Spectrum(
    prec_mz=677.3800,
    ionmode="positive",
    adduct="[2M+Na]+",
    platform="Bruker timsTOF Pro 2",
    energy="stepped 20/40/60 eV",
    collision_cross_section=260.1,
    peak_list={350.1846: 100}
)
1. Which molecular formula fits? C19H25N3O2
